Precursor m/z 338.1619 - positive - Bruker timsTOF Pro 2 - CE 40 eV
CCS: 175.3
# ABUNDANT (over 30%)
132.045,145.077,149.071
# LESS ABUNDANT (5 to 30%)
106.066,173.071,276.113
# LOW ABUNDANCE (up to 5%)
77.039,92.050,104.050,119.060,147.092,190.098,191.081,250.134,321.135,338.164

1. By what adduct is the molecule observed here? [M+H]+
2. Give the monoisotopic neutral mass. 337.1539
3. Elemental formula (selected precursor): C18H20N5O2+
4. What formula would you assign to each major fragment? 149.071 C8H9N2O+, 145.077 C9H9N2+, 132.045 C8H6NO+
5. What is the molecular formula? C18H19N5O2
6. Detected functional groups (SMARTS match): amide; urea; benzene ring; pyridine; imidazole
7. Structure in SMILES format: c1c(CC(=O)NCc2cccc(NC(N)=O)c2)nc2c(C)cccn12
